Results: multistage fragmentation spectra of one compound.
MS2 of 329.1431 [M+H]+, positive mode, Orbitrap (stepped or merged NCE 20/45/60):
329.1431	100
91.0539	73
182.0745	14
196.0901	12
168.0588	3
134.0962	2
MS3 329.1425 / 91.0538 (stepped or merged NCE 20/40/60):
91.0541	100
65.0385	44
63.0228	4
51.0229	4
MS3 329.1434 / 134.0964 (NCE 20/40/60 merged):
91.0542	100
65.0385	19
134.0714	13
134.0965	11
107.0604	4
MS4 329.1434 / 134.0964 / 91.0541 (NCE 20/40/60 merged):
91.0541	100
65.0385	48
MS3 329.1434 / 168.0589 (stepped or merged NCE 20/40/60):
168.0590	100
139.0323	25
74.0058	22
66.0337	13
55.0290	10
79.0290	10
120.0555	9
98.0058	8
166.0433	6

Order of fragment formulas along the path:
C17H21N4OS+, minus C10H14N4OS gives C7H7+
C17H21N4OS+, minus C8H9N3OS gives C9H12N+, minus C2H5N gives C7H7+
C17H21N4OS+, minus C10H11NO gives C7H10N3S+
Formula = C17H20N4OS
Smiles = CSc1nc(C)cc(N2CCN(Cc3ccccc3)C(=O)C2)n1
